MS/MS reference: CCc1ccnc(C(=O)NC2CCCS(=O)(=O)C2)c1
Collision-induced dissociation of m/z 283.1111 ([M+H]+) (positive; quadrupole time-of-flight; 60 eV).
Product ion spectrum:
strong (>30%): 106.0656 77.0394 79.0553
medium (5-30%): 118.0530 133.0765
weak (<5%): 124.0761 134.0973 121.0886
